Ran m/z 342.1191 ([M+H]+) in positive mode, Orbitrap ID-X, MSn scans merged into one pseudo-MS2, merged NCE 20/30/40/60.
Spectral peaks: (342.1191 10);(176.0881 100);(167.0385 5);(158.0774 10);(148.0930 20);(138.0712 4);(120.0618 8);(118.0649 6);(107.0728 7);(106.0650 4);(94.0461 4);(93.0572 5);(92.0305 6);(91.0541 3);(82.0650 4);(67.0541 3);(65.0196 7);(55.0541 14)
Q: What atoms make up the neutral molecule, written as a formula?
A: C14H17F2N5OS
Q: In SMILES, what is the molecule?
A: O=C(Nc1cn[nH]c1-c1nccs1)C1CCN(CC(F)F)CC1
